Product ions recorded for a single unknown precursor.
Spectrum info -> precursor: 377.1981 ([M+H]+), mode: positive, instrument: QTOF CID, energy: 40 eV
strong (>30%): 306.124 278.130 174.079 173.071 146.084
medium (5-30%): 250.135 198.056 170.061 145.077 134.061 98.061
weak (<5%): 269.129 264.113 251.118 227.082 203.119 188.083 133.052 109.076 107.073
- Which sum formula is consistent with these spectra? C22H24N4O2
- Which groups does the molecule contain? amide; aniline nitrogen; benzene ring; pyridine; pyrrolidine; pyrimidine
- Structural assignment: c1(CNc2cccc(C(=O)N3CCCC3)c2C)cc(=O)n2cccc(C)c2n1
